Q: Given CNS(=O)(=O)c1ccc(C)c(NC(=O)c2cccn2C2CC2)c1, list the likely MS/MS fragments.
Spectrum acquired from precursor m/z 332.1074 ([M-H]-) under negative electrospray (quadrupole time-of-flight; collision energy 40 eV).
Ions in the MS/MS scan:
66.035;15 (C4H4N-) | 91.031;18 (C5H3N2-) | 93.997;21 (CH4NO2S-) | 131.038;27 (C8H5NO-) | 145.090;17 | 161.072;50 | 180.013;16 (C8H6NO2S-) | 199.055;18 (C8H11N2O2S-) | 220.100;34 | 225.034;100 (C9H9N2O3S-) | 238.112;38 (C15H14N2O-) | 239.087;67
